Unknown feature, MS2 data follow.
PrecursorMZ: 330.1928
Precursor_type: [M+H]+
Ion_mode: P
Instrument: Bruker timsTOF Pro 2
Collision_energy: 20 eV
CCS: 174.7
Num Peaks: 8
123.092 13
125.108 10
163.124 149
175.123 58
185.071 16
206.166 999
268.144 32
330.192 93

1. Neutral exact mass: 329.1852
2. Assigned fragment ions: 206.166 C12H20N3+; 175.123 C11H15N2+; 163.124 C10H15N2+
3. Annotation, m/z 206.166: C12H20N3+
4. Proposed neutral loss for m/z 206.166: C5H4N2O2
5. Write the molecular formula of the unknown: C17H23N5O2
6. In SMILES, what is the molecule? Cc1conc1NC(=O)N(C)CC1CCN(C)C1c1cccnc1
